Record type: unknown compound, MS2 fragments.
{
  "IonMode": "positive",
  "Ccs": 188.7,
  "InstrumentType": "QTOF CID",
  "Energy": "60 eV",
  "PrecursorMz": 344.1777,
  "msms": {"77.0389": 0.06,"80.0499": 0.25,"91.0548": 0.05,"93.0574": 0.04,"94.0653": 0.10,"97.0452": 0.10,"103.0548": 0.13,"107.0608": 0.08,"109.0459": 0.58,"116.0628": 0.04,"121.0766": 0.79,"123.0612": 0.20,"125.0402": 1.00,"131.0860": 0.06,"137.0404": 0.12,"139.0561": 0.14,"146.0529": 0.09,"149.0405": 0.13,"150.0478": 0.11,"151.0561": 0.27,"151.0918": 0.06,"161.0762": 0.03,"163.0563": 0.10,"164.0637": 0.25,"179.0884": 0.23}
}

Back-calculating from [M+H]+, 344.1777 - 1.0073 yields a neutral mass of 343.1704 Da.
44 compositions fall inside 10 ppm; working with C19H22FN3O2 (+2.4 ppm; RDBE 10).
Taking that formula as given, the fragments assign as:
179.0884 C11H12FO+, loss of C8H11N3O
151.0561 C9H8FO+, loss of C10H15N3O
149.0405 C9H6FO+, loss of C10H17N3O
139.0561 C8H8FO+, loss of C11H15N3O
125.0402 C7H6FO+, loss of C12H17N3O
123.0612 C8H8F+, loss of C11H15N3O2
109.0459 C7H6F+, loss of C12H17N3O2; fluorobenzyl
103.0548 C8H7+, loss of C11H16FN3O2
80.0499 C5H6N+, loss of C14H17FN2O2
Candidate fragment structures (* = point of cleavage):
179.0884 *C1CC(C)(C)Oc2cc(F)ccc21
151.0561 *c1ccc(F)cc1OC(*)(C)C
149.0405 *c1ccc(F)cc1OC(*)(C)C
80.0499 *c1ccncc1
Structure: CN(Cc1ccncc1)C(=O)NC1CC(C)(C)Oc2cc(F)ccc21 (C19H22FN3O2).
